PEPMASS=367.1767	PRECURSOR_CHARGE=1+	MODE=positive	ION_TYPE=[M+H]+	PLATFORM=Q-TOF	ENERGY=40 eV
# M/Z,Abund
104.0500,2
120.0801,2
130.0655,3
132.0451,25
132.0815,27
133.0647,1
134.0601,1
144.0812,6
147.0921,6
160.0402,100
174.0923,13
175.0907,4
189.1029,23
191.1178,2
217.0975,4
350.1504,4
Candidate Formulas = C20H22N4O3 (+0.6 ppm), C12H23F5N4O3 (+1.1 ppm), C14H23N8O2P (+3.5 ppm), C15H31ClN4S2 (+4.3 ppm), C15H28F2N4S2 (-8.0 ppm); 65 CHNOPSFCl formulas within 10 ppm
Formula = C20H22N4O3
Fragments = 160.0402 C9H6NO2+, 132.0815 C9H10N+, 132.0451 C8H6NO+
Rdbe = 12
Smiles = CC(=O)Nc1cccc2c1CCN(C(=O)Nc1ccc(C)c(C(N)=O)c1)C2
